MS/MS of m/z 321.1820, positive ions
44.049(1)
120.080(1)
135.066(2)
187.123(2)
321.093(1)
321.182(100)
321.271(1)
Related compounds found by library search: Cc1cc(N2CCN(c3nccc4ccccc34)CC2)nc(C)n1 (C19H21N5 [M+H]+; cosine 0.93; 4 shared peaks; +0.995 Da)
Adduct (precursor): [M+H]+
Determine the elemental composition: C18H20N6
Ring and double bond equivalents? 12
Connectivity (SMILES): Cn1ncc2c(N3CC4CN(c5ccccc5)CC4C3)ncnc21
Which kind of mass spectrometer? Orbitrap ID-X
Collision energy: NCE 20%
